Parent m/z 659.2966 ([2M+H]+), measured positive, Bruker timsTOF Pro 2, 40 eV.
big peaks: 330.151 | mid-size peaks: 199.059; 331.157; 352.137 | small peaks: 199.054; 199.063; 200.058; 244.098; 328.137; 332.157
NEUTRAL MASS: 329.1439
PRECURSOR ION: C32H43F4N2O8+
FRAGMENTS: 330.151 C16H22F2NO4+
FORMULA: C16H21F2NO4
RDBE: 6
GROUPS: amide; alcohol; benzene ring
SMILES: Cc1cc(C(=O)NCC2CCC(CO)O2)cc(C)c1OC(F)F
